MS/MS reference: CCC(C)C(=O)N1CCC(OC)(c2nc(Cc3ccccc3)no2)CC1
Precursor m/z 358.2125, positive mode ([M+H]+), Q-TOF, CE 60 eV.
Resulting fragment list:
m/e,Intensity (%),annotation
80.0506,6,C5H6N+
82.0657,19,C5H8N+
83.0500,9,C5H7O+
85.0650,9,C5H9O+
91.0549,100,C7H7+
106.0660,2,C7H8N+
110.0609,17,C6H8NO+
116.0504,6,
117.0579,9,
118.0659,5,
133.0772,3,C8H9N2+
145.0770,3,C9H9N2+
156.0817,3,
167.0741,5,
168.0814,9,
185.1078,3,C12H13N2+
195.0918,8,C13H11N2+
213.1015,3,
Ion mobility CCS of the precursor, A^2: 187.3
